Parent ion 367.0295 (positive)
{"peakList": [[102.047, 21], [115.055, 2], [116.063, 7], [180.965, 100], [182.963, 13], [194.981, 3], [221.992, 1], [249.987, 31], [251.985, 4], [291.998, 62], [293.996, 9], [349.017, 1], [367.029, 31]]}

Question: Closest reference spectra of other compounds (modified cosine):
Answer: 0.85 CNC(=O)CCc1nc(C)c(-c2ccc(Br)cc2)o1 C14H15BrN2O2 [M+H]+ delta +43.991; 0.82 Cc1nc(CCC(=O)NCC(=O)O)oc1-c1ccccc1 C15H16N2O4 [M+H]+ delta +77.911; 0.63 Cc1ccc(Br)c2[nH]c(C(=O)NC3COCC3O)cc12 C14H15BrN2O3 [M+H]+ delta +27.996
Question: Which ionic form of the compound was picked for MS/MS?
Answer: [M+H]+
Question: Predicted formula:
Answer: C15H15BrN2O4
Question: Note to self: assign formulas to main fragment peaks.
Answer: 291.998 C13H11BrNO2+; 249.987 C11H9BrNO+
Question: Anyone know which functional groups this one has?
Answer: carboxylic acid, amide, benzene ring, aryl bromide
Question: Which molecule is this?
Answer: 2-{3-[5-(4-bromophenyl)-4-methyl-1,3-oxazol-2-yl]propanamido}acetic acid
Question: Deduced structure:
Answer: Cc1nc(CCC(=O)NCC(=O)O)oc1-c1ccc(Br)cc1
Question: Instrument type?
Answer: Bruker timsTOF Pro 2
Question: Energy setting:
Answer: stepped 20/40/60 eV
Question: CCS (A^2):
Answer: 182.5
